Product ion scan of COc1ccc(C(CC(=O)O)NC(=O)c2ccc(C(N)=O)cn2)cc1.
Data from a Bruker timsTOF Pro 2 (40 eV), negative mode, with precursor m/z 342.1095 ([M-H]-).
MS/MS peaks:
93.038:3
118.041:4 = C6H4N3-
121.040:34 = C6H5N2O-
133.066:5 = C9H9O-
134.060:11 = C8H8NO-
135.056:13
161.046:2
164.046:100 = C7H6N3O2-
177.056:4 = C10H9O3-
224.057:2
Collision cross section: 193.2
